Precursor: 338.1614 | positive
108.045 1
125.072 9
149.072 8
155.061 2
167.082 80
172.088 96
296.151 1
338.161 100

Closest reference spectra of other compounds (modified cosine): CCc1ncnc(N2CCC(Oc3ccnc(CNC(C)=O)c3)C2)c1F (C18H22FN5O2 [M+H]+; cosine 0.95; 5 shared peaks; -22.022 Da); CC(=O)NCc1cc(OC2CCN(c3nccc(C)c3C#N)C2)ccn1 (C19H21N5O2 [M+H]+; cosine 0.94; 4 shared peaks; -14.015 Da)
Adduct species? [M+H]+
Computed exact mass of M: 337.1539
Anyone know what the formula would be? C18H19N5O2
Calculate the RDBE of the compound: 12
Compound: N-[(4-{[1-(3-cyanopyridin-2-yl)pyrrolidin-3-yl]oxy}pyridin-2-yl)methyl]acetamide
SMILES: CC(=O)NCc1cc(OC2CCN(c3ncccc3C#N)C2)ccn1
Instrument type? Bruker timsTOF Pro 2
Energy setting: 20 eV
Collision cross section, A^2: 178.8
